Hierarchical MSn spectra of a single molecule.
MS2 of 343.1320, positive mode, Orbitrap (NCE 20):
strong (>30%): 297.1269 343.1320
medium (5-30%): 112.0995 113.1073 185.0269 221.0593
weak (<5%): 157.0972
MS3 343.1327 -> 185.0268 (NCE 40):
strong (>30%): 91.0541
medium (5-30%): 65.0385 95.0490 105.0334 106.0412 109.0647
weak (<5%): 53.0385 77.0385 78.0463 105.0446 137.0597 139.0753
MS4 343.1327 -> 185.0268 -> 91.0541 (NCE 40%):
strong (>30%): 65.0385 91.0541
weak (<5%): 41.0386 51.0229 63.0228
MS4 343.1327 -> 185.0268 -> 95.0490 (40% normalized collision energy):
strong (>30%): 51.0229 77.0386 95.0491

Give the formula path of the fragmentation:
C15H23N2O5S+ -(C7H14N2O2)-> C8H9O3S+ -(CH2O3S)-> C7H7+
C15H23N2O5S+ -(C7H14N2O2)-> C8H9O3S+ -(C2H2O2S)-> C6H7O+
Question: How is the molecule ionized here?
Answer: [M+H]+
Question: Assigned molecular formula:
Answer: C15H22N2O5S
Question: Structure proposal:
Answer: COc1ccc(S(=O)(=O)N2CCCN(CC(=O)O)CC2)cc1C
